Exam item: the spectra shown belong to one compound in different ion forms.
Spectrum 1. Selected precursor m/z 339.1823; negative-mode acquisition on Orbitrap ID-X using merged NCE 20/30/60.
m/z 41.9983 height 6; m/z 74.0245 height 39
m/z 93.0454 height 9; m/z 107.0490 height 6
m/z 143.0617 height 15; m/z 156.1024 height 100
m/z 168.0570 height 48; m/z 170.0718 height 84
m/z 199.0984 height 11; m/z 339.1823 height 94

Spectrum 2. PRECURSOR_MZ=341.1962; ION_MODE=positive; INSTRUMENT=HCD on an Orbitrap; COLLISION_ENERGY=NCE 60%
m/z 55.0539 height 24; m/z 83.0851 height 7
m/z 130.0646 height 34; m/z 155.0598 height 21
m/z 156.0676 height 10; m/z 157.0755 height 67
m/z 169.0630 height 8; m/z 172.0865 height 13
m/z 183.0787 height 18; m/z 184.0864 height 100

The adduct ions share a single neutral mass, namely 340.1896 from 339.1823 as [M-H]-; 340.1889 from 341.1962 as [M+H]+.
Formula: C19H24N4O2
Which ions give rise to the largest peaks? from the [M+H]+ precursor, 184.0864 C11H10N3+, 183.0787 C11H9N3+, 157.0755 C10H9N2+, 155.0598 C10H7N2+, 55.0539 C4H7+
Canonical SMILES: O=C(COC1CCCCC1)N1CCc2[nH]cnc2C1c1cccnc1
